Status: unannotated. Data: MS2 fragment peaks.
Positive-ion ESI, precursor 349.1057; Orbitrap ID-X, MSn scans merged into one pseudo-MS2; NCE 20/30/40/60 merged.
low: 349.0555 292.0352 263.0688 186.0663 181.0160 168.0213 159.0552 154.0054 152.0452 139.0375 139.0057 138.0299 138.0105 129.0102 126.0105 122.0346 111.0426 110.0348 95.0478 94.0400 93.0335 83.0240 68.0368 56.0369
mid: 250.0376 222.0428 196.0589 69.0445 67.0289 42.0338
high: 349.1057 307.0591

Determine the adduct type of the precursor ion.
[M+H]+
Monoisotopic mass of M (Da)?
348.0989
Parent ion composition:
C16H18ClN4O3+
Q: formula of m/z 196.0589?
C7H8N4O3+
Which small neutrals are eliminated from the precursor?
C3H6 (propene) to 307.0591
Composition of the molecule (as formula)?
C16H17ClN4O3
How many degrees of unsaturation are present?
10
What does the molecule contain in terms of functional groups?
benzene ring, imidazole, pyrimidine, aryl chloride
Connectivity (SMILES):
c1ccc(Oc2nc3c(c(=O)n(C)c(=O)n3C)n2C(C)C)c(Cl)c1
